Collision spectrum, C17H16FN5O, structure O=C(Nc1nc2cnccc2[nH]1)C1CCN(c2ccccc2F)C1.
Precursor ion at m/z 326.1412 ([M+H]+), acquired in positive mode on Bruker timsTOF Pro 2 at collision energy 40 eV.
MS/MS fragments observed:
122.0403:5[C7H5FN+] 135.0670:100[C6H7N4+] 147.0668:14[C7H7N4+] 164.0876:20[C10H11FN+] 192.0823:10[C11H11FNO+] 203.0933:5[C10H11N4O+] 215.0921:6[C11H11N4O+]
CCS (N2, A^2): 179.9
